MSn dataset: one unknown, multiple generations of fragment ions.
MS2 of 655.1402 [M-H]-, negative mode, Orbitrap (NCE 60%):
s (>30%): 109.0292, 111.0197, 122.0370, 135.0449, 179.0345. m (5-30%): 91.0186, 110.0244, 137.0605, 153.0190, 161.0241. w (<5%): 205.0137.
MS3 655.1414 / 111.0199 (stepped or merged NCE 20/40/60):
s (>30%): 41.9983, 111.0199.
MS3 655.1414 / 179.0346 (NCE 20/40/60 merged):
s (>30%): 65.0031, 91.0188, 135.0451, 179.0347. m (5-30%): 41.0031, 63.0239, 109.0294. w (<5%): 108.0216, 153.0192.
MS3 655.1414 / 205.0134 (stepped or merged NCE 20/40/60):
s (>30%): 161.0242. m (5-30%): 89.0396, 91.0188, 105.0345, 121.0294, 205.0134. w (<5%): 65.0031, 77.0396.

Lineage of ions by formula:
C30H27N2O15-, minus C26H24O13 gives C4H3N2O2-
C30H27N2O15-, minus C21H20N2O11 gives C9H7O4-
C30H27N2O15-, minus C20H22N2O10 gives C10H5O5-
{"formula": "C30H28N2O15", "smiles": "C=C(Oc1cc(C(=O)OCC2OC(n3ccc(=O)[nH]c3=O)C(OC(C)=O)C2OC(=O)c2c(C)cc(O)cc2OC)ccc1O)C(=O)O"}
